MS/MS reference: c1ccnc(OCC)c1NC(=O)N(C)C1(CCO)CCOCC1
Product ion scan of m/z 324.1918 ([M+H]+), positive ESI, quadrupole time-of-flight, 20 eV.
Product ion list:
67.0543:4[C5H7+] 81.0701:35[C6H9+] 93.0702:23[C7H9+] 95.0856:11[C7H11+] 111.0558:18[C5H7N2O+] 111.0808:14[C7H11O+] 137.0353:5[C6H5N2O2+] 139.0872:49[C7H11N2O+] 142.1233:13[C8H16NO+] 155.0460:29 160.1340:24[C8H18NO2+] 165.0664:22[C8H9N2O2+] 183.0774:100[C8H11N2O3+] 247.1079:7[C13H15N2O3+] 293.1501:83[C15H21N2O4+] 324.1923:97[C16H26N3O4+]
Ion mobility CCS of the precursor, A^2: 180.2
